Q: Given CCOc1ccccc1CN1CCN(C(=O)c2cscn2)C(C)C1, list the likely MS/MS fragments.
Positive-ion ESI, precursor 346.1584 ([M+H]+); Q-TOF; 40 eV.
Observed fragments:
77.040:3[C6H5+] 79.055:4[C6H7+] 91.055:80[C7H7+] 105.071:4[C8H9+] 107.050:20[C7H7O+] 107.087:25[C8H11+] 115.055:3[C9H7+] 117.071:8[C9H9+] 135.081:100[C9H11O+]
CCS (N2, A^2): 181.9
